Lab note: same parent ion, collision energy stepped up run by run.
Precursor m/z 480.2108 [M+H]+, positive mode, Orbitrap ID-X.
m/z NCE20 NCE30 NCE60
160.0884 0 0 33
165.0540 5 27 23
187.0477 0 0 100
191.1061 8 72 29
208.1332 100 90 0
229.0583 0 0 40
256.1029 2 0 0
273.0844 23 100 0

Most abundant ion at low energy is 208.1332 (C12H18NO2+); at high energy it is 187.0477 (C8H6F3N2+).
Best-fit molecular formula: C24H28F3N3O4
Top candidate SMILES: COc1ccc(C2CCCN2C(=O)Nc2cc(C(F)(F)F)ccc2N2CCOCC2)cc1OC
